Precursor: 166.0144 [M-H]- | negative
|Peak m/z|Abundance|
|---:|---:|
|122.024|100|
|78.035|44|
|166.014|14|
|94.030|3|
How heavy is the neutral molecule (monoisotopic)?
167.0219
Write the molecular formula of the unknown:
C7H5NO4
To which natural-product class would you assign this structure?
Alkaloids > Nicotinic acid alkaloids > Pyridine alkaloids
Structure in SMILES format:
O=C(O)c1cccnc1C(=O)O
Compound:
quinolinic acid
Which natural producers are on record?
Homo sapiens, Escherichia coli
Instrument:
Orbitrap ID-X, MSn scans merged into one pseudo-MS2
CE:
stepped or merged NCE 15/20/40/60
